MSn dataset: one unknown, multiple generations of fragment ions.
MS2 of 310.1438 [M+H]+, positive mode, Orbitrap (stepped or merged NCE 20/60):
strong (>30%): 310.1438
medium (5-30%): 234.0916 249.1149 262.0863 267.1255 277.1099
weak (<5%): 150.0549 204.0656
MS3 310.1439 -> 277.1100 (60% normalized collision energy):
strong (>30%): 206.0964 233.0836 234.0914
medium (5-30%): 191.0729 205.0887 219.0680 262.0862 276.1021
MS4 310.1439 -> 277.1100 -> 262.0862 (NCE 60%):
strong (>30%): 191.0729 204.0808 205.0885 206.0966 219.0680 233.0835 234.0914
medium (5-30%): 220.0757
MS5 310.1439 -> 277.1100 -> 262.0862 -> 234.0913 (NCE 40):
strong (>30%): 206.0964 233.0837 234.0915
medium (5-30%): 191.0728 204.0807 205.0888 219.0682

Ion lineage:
C19H20NO3+ -(CH5O)-> C18H15NO2+ -(CH3)-> C17H12NO2+ -(CO)-> C16H12NO+
{"formula": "C19H19NO3", "smiles": "c1(C)cc(C)c(-c2c(O)[nH]c3cc(OC)ccc3c2=O)c(C)c1"}
